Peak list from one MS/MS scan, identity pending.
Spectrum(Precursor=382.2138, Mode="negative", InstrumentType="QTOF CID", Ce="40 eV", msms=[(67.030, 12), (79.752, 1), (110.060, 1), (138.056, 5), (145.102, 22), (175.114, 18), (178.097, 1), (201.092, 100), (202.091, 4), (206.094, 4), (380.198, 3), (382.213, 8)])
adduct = [M-H]-
formula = C22H29N3O3
name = rac-N-[(1R,2R)-2-hydroxy-4-[(1H-imidazol-1-yl)methyl]cyclopentyl]-4-(2-methylphenyl)oxane-4-carboxamide
smiles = Cc1ccccc1C1(C(=O)NC2CC(Cn3ccnc3)CC2O)CCOCC1
